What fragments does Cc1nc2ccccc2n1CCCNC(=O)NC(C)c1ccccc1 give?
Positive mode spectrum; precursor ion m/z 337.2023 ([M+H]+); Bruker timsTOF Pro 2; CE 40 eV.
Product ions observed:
101.0713; 100 C4H9N2O+ | 105.0701; 49 C8H9+ | 73.0400; 15 C2H5N2O+ | 216.1134; 11 C12H14N3O+ | 133.0762; 6 C8H9N2+
205.1338; 5 C12H17N2O+ | 103.0546; 2 C8H7+ | 79.0546; 2 C6H7+
